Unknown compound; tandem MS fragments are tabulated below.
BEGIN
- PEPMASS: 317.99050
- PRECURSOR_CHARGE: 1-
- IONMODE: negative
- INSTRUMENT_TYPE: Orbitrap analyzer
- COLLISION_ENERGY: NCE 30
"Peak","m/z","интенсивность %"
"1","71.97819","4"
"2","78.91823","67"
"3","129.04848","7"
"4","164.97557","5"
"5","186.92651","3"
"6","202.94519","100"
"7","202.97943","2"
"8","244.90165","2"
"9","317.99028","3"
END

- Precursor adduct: [M-H]-
- Give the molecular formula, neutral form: C10H14BrN3O2S
- Structure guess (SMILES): CC(C)CNC(=S)NNC(=O)c1ccc(Br)o1
